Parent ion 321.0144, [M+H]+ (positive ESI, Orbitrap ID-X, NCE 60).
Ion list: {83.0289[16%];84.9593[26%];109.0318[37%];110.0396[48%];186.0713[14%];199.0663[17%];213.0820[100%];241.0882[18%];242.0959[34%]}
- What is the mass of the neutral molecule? 320.0073
- Formula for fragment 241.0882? C13H10FN4+
- From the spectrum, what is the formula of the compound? C13H10BrFN4
- Give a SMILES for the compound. Cc1cc2nn(-c3ccc(F)cc3)nc2c(Br)c1N
